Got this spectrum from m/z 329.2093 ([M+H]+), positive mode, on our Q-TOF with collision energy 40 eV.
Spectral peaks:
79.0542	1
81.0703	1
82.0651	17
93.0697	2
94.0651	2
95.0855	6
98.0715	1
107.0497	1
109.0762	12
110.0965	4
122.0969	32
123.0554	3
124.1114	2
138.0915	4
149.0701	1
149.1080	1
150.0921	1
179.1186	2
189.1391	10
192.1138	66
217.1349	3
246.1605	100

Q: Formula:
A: C17H24N6O
Q: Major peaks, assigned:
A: 246.1605 C14H20N3O+, 192.1138 C10H14N3O+, 189.1391 C12H17N2+, 122.0969 C8H12N+, 109.0762 C6H9N2+
Q: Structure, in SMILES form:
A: Cn1ncnc1CN1CC2CCCC2(c2nc(CC3CC3)no2)C1
